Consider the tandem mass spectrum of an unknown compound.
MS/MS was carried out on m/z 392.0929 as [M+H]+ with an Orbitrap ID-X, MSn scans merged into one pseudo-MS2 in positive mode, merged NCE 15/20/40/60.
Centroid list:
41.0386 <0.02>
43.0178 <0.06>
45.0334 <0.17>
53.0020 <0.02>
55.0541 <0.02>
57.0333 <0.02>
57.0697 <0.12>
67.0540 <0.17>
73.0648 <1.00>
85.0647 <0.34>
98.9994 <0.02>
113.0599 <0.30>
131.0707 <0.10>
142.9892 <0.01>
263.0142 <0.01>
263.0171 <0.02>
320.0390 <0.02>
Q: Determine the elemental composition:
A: C16H22ClNO6S
Q: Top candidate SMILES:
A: COCC(C)Oc1ccc(Cl)cc1S(=O)(=O)NC(=O)C1CCCOC1
